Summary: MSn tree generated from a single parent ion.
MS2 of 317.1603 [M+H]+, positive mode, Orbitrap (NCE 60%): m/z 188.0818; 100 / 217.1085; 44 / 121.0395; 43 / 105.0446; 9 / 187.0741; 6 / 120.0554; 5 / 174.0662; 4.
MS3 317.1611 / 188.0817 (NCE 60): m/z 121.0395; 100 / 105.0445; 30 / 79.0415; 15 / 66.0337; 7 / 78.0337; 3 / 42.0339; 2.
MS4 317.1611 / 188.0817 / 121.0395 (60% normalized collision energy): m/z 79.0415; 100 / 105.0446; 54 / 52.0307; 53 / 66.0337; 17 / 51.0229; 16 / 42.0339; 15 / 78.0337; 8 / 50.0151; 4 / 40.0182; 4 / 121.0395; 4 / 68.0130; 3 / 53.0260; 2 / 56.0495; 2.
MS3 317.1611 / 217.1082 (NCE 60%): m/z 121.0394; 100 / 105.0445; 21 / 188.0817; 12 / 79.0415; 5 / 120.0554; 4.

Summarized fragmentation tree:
C16H21N4O3+, minus C6H11NO2 gives C10H10N3O+, minus C4H5N gives C6H5N2O+
C16H21N4O3+, minus C5H8O2 gives C11H13N4O+
FORMULA: C16H20N4O3
SMILES: CC(C)(C)OC(=O)N1CC(Cc2nc(-c3ccncc3)no2)C1
